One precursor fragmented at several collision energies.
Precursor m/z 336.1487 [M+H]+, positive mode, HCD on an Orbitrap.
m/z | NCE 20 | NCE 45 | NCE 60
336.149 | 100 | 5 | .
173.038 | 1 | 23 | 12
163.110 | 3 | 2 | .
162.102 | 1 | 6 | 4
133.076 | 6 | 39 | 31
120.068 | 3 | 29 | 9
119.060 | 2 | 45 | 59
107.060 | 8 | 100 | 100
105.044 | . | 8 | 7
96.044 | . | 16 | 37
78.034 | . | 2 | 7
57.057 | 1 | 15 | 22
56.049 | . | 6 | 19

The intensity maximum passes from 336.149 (C15H22N5O2S+) at low energy to 107.060 (C6H7N2+) at high energy.
Q: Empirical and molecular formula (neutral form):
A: C15H21N5O2S
Q: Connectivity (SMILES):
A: Cc1nn(C)c(C)c1S(=O)(=O)N(C)C1CN(c2ccccn2)C1
